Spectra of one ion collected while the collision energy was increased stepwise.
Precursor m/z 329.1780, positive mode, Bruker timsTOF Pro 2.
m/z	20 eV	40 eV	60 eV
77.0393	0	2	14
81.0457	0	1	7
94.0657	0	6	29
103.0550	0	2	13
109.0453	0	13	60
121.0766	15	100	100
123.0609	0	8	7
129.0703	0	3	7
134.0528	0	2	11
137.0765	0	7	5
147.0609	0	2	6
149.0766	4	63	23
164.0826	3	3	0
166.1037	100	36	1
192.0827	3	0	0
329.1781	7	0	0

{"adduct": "[M+H]+", "fragments": "166.1037 C10H13FN+; 149.0766 C10H10F+; 134.0528 C9H7F+; 109.0453 C7H6F+; 94.0657 C6H8N+", "formula": "C18H21FN4O", "smiles": "CC1c2ccc(F)cc2CCN1C(=O)NC1CCc2cn[nH]c2C1", "name": "6-fluoro-1-methyl-N-(4,5,6,7-tetrahydro-1H-indazol-6-yl)-1,2,3,4-tetrahydroisoquinoline-2-carboxamide"}
